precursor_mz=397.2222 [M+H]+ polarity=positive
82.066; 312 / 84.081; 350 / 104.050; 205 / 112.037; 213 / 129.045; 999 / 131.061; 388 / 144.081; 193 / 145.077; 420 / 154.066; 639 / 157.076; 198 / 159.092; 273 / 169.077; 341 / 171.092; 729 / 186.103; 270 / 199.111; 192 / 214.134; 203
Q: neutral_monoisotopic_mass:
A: 396.2137
Q: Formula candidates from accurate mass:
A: C22H28N4O3 (-3.1 ppm), C20H27F3N4O (+3.1 ppm), C17H28N6O5 (+7.1 ppm); 65 CHNOPSFCl formulas within 10 ppm
Q: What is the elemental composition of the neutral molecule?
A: C20H27F3N4O
Q: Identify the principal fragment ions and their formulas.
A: 171.092 C8H12FN2O+, 154.066 C11H8N+, 145.077 C9H9N2+, 131.061 C8H7N2+, 129.045 C8H5N2+
Q: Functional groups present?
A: amide; tertiary amine; aniline nitrogen; nitrile; benzene ring; trifluoromethyl
Q: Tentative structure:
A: CC(C)CN(CC(F)(F)F)C(=O)CN1CCCN(c2ccccc2C#N)CC1
Q: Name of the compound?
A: 2-[4-(2-cyanophenyl)-1,4-diazepan-1-yl]-N-(2-methylpropyl)-N-(2,2,2-trifluoroethyl)acetamide
Q: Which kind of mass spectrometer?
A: Bruker timsTOF Pro 2
Q: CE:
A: 60 eV
Q: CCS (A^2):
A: 190.7
